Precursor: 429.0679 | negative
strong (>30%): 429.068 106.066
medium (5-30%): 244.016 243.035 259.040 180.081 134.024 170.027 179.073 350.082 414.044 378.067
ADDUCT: [M-H]-
CANDIDATE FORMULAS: C12H15FN10O3S2 (-0.5 ppm), C21H19ClN2O4S (-0.5 ppm), C10H15ClF3N10O2P (-1.4 ppm), C12H12F6N8OS (-1.7 ppm), C15H21Cl2F5O4 (+3.4 ppm); 160 CHNOPSFCl formulas within 5 ppm
FORMULA: C21H19ClN2O4S
FRAGMENTS: 414.044 C20H15ClN2O4S-; 378.067 C20H14N2O4S-; 244.016 C13H7ClNO2-; 180.081 C13H10N-; 170.027 C7H8NO2S-; 134.024 C7H4NO2-; 106.066 C7H8N-
RDBE: 13
GROUPS: amide, methoxy, aniline nitrogen, sulfonamide, benzene ring, aryl chloride
SMILES: COc1ccc(NC(=O)c2ccc(Cl)c(S(=O)(=O)Nc3cccc(C)c3)c2)cc1
NAME: 4-chloro-N-(4-methoxyphenyl)-3-(3-toluidinosulfonyl)benzamide
INSTRUMENT: Orbitrap ID-X
COLLISION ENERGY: merged NCE 20/45/60
